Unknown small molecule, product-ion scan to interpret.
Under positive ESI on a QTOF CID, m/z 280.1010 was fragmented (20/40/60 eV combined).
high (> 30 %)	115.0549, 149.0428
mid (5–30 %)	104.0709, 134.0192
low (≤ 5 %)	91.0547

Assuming [M+H]+, subtracting the adduct gives 280.1010 - 1.0073 = 279.0937 Da for the neutral.
Within 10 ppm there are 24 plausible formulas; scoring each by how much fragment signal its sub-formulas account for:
C14H15ClFN3 -0.5 ppm, 92%
C14H17NO3S +2.9 ppm, 100%
C8H18N5O2PS +6.6 ppm, 100%
C7H14FN7O2S +8.4 ppm, 100%
Rather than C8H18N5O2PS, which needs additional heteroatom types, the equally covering C14H17NO3S is selected (+2.9 ppm, RDBE 7).
Top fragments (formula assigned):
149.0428 C9H9S+, loss of C5H9NO3
134.0192 C8H6S+, loss of C6H12NO3
115.0549 C9H7+, loss of C5H11NO3S
104.0709 C4H10NO2+, loss of C10H8OS
Likely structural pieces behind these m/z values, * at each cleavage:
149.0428 *C1SCCc2ccccc21
134.0192 *SCCc1ccccc1*
104.0709 *N(C)C(C)C(=O)O
Assigned: 2-[1-(3,4-dihydro-1H-2-benzothiopyran-1-yl)-N-methylformamido]propanoic acid / C14H17NO3S / CC(C(=O)O)N(C)C(=O)C1SCCc2ccccc21
